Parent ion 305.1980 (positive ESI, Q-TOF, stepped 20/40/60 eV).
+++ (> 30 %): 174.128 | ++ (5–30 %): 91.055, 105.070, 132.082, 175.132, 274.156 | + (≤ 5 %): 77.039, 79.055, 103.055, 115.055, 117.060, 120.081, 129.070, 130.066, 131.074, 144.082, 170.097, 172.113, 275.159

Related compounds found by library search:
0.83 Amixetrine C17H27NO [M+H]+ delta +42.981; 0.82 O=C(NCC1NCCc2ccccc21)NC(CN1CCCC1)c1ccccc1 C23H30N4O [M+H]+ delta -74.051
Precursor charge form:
[M+H]+
Which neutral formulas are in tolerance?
C9H24N10S (+0.4 ppm), C16H24N4O2 (+2.6 ppm), C13H28N4O2S (-8.5 ppm); 12 CHNOPSFCl formulas within 10 ppm
Chemical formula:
C16H24N4O2
Fragmentation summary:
274.156 C15H20N3O2+, 174.128 C12H16N+, 105.070 C8H9+
Neutral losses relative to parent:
CH5N (methylamine) to 274.156
Which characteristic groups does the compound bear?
amide; imide; secondary amine; tertiary amine; urea; benzene ring; pyrrolidine
Canonical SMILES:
C1CCCN1CC(NCC(=O)NC(=O)NC)c1ccccc1
